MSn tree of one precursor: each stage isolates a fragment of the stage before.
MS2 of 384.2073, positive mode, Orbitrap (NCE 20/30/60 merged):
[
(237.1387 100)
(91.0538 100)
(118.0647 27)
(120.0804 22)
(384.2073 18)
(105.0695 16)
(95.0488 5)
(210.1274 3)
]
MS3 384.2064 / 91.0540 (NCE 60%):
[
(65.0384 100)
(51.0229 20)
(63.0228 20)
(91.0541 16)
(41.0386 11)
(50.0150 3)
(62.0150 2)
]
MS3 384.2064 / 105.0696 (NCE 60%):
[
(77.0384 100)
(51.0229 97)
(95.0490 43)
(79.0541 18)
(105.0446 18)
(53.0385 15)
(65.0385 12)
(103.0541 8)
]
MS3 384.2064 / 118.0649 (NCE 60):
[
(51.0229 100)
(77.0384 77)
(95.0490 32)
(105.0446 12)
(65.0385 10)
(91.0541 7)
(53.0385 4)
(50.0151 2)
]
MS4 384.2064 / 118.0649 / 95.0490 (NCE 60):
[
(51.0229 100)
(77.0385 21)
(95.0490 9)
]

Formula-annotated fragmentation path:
C25H26N3O+, minus C18H19N3O gives C7H7+
C25H26N3O+, minus C17H17N3O gives C8H9+
C25H26N3O+, minus C17H18N2O gives C8H8N+
Precursor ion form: [M+H]+. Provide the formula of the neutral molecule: C25H25N3O. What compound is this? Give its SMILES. c1cc(C)ccc1C1N(Cc2ccccc2)CC(=O)N1N=C(C)c1ccccc1.
